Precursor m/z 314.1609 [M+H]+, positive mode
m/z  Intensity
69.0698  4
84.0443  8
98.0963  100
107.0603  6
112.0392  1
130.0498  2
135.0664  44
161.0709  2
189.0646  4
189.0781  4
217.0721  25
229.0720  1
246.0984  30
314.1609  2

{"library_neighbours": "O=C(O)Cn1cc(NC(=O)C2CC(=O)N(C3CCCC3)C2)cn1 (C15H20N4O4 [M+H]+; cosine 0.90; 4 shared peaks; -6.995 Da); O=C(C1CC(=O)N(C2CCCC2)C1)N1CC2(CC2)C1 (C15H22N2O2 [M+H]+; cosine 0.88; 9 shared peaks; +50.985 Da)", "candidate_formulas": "C16H27NOS2 (+0.7 ppm), C16H19N5O2 (-0.8 ppm), C8H21ClFN9O (-1.7 ppm), C13H25F2NO3S (+4.2 ppm); 13 CHNOPSFCl formulas within 5 ppm", "formula": "C16H19N5O2", "fragments": "246.0984 C11H12N5O2+, 217.0721 C10H9N4O2+, 135.0664 C6H7N4+, 107.0603 C6H7N2+, 98.0963 C6H12N+, 84.0443 C4H6NO+, 69.0698 C5H9+", "rdbe": "10", "smiles": "O=C(Nc1ccc2n[nH]nc2c1)C1CC(=O)N(C2CCCC2)C1", "instrument": "Orbitrap ID-X", "collision_energy": "NCE 30%"}
